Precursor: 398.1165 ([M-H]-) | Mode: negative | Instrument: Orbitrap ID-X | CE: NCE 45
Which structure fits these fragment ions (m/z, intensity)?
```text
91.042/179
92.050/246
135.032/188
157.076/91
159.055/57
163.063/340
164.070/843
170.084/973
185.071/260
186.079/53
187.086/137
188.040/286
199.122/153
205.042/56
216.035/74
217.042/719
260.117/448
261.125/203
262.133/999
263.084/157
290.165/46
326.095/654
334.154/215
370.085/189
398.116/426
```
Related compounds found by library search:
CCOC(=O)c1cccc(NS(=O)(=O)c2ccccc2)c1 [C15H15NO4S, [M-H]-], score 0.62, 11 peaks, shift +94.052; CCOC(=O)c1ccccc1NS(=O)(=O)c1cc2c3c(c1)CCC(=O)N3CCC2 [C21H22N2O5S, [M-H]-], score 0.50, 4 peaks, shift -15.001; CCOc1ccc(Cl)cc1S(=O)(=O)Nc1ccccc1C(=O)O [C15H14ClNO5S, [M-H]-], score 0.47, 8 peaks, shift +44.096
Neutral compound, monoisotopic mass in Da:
399.1253
Based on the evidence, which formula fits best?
C20H21N3O4S
MS2 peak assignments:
370.085 C18H16N3O4S-; 164.070 C9H10NO2-; 163.063 C9H9NO2-; 157.076 C10H9N2-; 135.032 C7H5NO2-; 92.050 C6H6N-; 91.042 C6H5N-
What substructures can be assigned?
ester; aniline nitrogen; sulfonamide; benzene ring; pyrazole
State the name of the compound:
ETHYL 3-[2-METHYL-5-(3-METHYL-1H-PYRAZOL-5-YL)BENZENESULFONAMIDO]BENZOATE
Output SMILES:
CCOC(=O)c1cccc(NS(=O)(=O)c2cc(-c3cc(C)[nH]n3)ccc2C)c1
